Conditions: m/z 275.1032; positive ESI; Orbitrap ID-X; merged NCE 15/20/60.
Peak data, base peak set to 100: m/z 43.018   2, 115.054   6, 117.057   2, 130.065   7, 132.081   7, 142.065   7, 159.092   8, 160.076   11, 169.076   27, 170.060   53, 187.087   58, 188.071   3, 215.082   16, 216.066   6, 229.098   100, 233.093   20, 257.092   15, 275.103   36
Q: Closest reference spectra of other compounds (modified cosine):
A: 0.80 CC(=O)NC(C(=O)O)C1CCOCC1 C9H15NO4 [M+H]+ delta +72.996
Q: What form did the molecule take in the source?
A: [M+H]+
Q: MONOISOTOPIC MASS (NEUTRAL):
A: 274.0954
Q: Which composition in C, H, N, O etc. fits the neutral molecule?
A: C14H14N2O4
Q: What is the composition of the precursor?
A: C14H15N2O4+
Q: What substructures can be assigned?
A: carboxylic acid, amide
Q: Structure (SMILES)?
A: CC(=O)NC(Cc1c[nH]c2ccccc(=O)c12)C(=O)O
